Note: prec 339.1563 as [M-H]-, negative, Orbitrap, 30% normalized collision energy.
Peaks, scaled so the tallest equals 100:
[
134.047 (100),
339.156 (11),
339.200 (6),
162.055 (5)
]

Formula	C17H20N6O2
Rdbe	11
Smiles	COc1c(C)ccc(NC(=O)C(C)n2cnc3c(N)ncnc32)c1C
